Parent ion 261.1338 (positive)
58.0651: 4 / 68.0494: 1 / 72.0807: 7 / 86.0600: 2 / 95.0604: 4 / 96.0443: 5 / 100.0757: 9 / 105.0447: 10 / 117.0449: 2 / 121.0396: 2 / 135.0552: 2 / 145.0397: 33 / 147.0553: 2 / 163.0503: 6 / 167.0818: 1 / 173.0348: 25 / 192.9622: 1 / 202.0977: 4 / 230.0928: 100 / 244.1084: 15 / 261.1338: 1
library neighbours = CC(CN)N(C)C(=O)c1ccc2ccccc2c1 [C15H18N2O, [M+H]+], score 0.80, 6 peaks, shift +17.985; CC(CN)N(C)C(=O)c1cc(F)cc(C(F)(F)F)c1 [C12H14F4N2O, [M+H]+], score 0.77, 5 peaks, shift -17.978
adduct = [M+H]+
neutral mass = 260.1273
formula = C13H16N4O2
fragments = 244.1084 C13H14N3O2+, 230.0928 C12H12N3O2+, 173.0348 C9H5N2O2+, 145.0397 C8H5N2O+, 105.0447 C6H5N2+
smiles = CNC(C)CNC(=O)c1cc(-c2ccccn2)no1
instrument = Orbitrap ID-X
collision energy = NCE 30
